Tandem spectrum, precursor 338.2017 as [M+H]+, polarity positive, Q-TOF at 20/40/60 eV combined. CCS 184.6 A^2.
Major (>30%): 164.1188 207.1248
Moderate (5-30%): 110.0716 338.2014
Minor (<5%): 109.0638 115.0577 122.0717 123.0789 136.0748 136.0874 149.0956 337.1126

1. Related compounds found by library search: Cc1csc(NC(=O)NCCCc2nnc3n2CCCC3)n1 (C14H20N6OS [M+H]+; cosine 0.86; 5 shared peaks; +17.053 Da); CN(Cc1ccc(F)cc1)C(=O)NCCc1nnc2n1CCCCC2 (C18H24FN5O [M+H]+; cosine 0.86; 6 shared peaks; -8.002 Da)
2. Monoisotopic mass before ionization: 337.1936
3. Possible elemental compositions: C13H28FN5O2S (-1.0 ppm), C17H33Cl2NO (+1.5 ppm), C16H27N5OS (+2.3 ppm), C13H23N9O2 (-9.0 ppm); 23 CHNOPSFCl formulas within 10 ppm
4. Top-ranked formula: C16H27N5OS
5. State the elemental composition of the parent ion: C16H28N5OS+
6. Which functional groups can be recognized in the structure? urea; thioether
7. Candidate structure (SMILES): CC1CN(C(=O)NC(c2nnc3n2CCC3)C(C)C)CC(C)S1
